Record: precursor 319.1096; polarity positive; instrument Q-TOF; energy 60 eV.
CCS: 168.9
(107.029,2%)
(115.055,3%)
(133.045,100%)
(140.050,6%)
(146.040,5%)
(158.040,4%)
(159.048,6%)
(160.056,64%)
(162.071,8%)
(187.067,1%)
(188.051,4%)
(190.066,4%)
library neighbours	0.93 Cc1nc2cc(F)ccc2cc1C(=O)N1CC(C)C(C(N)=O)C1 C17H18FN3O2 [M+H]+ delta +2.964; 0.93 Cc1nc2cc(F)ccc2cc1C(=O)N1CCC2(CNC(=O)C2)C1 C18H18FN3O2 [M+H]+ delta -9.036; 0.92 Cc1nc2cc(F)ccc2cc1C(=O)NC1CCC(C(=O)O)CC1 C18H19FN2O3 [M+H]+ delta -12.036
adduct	[M+H]+
formula	C16H15FN2O4
smiles	c1c(F)ccc2cc(C(=O)N3CCOC(C(=O)O)C3)c(C)nc12
